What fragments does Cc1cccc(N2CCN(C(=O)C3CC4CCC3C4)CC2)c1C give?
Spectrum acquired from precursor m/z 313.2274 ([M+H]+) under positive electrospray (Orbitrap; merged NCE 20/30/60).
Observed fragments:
[
95.085	100 = C7H11+
313.227	93 = C20H29N2O+
191.154	66 = C12H19N2+
130.065	17 = C9H8N+
148.112	13 = C10H14N+
158.060	8
]
